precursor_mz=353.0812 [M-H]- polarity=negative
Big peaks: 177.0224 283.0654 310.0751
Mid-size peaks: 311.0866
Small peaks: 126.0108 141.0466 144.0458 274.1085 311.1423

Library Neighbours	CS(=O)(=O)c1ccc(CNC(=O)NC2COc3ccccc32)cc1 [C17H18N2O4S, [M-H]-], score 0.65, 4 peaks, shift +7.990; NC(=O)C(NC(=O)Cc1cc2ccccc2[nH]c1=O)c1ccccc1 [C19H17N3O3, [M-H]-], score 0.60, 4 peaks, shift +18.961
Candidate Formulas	C18H15ClN4O2 (+0.3 ppm), C15H15FN2O7 (+6.1 ppm), C12H23Cl2F3N2S (-7.4 ppm); 125 CHNOPSFCl formulas within 10 ppm
Formula	C18H15ClN4O2
Groups	amide, benzene ring, pyrazole, aryl chloride
Smiles	NC(=O)C(NC(=O)c1cnn(-c2ccccc2Cl)c1)c1ccccc1
Instrument	Bruker timsTOF Pro 2
Collision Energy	20 eV
Ccs	196.0
